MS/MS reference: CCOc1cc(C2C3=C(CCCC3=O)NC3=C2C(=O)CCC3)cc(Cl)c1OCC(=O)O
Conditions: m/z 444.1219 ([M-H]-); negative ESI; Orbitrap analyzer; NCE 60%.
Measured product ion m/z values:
HIGH (30-100%) at m/z 141.9819, 142.9897, 171.0211 [C8H8ClO2-], 214.0862.
MID (5-30%) at m/z 140.9742, 158.9844, 170.0129 [C8H7ClO2-], 299.0337, 328.0739 [C18H15ClNO3-].
LOW (0-5%) at m/z 300.0428 [C16H11ClNO3-].
